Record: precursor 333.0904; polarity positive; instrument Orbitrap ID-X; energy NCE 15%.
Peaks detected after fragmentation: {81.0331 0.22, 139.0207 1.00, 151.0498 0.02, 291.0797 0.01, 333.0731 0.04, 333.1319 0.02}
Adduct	[M+H]+
Formula	C16H16N2O4S
Groups	sulfone; benzene ring; furan
Smiles	Cc1ccc(S(=O)(=O)c2nc(C)oc2NCc2ccco2)cc1
